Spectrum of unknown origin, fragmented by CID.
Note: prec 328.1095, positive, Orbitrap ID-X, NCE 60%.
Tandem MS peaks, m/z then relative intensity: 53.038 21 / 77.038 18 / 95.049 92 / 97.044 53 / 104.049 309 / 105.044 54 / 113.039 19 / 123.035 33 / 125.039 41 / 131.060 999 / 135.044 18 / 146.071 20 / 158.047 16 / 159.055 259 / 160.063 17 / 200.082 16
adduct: [M+H]+
formula: C17H14FN3O3
smiles: O=C(COc1ccc(F)cc1)NCc1nccnc1-c1ccco1
